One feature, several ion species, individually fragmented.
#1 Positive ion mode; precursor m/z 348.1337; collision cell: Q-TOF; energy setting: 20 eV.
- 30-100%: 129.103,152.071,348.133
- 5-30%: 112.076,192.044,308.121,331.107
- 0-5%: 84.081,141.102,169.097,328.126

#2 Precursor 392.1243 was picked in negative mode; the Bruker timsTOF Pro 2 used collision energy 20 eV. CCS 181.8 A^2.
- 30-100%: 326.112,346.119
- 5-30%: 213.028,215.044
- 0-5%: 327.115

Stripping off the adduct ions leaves 347.1264 from 348.1337 as [M+H]+, 347.1261 from 392.1243 as [M+HCOO]-.
formula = C15H17F4N3O2
fragments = from the [M+HCOO]- precursor, 346.119 C15H16F4N3O2-; 326.112 C15H15F3N3O2-; 215.044 C9H6F3N2O-; 213.028 C9H4F3N2O-
smiles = NC(=O)C1CCCN(C(=O)CNc2cc(C(F)(F)F)ccc2F)C1
